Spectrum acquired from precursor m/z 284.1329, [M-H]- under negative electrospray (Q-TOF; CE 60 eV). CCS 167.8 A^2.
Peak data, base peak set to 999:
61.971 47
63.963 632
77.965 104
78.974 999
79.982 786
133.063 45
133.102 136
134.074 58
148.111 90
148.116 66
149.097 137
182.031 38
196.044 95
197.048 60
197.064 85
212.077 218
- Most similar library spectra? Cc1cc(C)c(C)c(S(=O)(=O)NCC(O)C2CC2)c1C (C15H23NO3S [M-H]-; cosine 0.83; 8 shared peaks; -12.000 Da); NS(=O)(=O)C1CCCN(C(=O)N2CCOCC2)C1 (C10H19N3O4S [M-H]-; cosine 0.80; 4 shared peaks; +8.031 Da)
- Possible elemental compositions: C14H23NO3S (+1.1 ppm), C7H23N7OS2 (-1.3 ppm), C12H25F2NS2 (+1.9 ppm), C10H22F2N3O2P (-5.6 ppm), C12H22F3NOS (+9.7 ppm); 20 CHNOPSFCl formulas within 10 ppm
- Suggest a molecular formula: C14H23NO3S
- Major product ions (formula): 133.102 C10H13-, 79.982 H2NO2S-, 78.974 HNO2S-, 77.965 NO2S-, 63.963 O2S-
- Neutral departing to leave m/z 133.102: C4H9NO3S
- Structural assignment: CCC(CO)NS(=O)(=O)c1cc(C(C)C)ccc1C
